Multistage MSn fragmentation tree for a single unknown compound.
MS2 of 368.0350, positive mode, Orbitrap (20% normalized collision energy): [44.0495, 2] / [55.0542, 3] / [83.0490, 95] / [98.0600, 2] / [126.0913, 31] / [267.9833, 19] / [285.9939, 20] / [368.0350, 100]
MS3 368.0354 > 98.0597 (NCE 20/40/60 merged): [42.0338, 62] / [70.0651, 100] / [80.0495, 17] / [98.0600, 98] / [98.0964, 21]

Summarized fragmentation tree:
C13H15BrN5O3+ -(C8H7BrN4O2)-> C5H8NO+
adduct	[M+H]+
formula	C13H14BrN5O3
smiles	c1(Br)cnc2nc(C(=O)N3CCOCC34CCOC4)nn2c1
